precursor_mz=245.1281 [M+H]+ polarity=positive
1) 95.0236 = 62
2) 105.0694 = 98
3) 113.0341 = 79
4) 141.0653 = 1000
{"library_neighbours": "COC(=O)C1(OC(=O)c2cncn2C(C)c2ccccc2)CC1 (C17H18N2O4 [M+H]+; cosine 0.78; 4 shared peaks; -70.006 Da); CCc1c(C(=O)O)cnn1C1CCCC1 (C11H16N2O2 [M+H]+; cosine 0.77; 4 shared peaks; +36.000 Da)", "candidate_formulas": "C11H20ClF3 (+1.1 ppm), C14H16N2O2 (-1.5 ppm), C9H16F4N2O (+3.9 ppm), C7H13FN8O (+4.9 ppm); 7 CHNOPSFCl formulas within 5 ppm", "formula": "C14H16N2O2", "class": "Azoles / Imidazoles", "smiles": "CCOC(=O)c1cncn1C(C)c1ccccc1", "name": "Etomidate", "instrument": "Orbitrap ID-X", "collision_energy": "15% (normalized)"}
